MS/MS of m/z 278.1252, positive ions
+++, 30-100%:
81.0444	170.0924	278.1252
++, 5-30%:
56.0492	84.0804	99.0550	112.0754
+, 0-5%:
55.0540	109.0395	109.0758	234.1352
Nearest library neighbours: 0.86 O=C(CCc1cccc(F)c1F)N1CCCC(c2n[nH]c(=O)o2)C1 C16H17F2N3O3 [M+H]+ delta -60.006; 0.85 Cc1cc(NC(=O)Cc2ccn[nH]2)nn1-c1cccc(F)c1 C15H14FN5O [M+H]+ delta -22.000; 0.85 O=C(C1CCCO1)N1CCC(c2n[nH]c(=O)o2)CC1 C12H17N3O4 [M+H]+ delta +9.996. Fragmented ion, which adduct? [M+H]+. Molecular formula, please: C12H15N5O3. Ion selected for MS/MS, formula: C12H16N5O3+. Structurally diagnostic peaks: 84.0804 = tetrahydropyridinium (piperidine type). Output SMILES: C1CN(C(=O)Cc2ccn[nH]2)CCC1c1n[nH]c(=O)o1. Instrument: Orbitrap ID-X. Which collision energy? stepped or merged NCE 20/30/60.
